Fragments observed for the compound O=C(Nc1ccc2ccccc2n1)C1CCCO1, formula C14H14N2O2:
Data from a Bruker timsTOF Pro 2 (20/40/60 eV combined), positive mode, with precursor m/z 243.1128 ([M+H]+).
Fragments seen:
masses <- c(71.0499, 101.0395, 128.0503, 145.0769, 171.0562, 243.1135)
heights <- c(3, 4, 32, 64, 3, 100)
annotation <- c("C4H7O+", NA, "C9H6N+", "C9H9N2+", "C10H7N2O+", "C14H15N2O2+")
Collision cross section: 153.0
